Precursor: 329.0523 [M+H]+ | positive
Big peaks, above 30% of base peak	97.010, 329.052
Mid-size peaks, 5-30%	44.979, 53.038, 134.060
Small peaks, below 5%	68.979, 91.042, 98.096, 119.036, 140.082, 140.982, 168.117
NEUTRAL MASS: 328.0453
FORMULA: C15H12N4OS2
GROUPS: methoxy, benzene ring, thiophene
SMILES: COc1ccc(-c2nnc3sc(Cc4cccs4)nn23)cc1
INSTRUMENT: Orbitrap ID-X, MSn scans merged into one pseudo-MS2
COLLISION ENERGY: NCE 20/40/45/60 merged
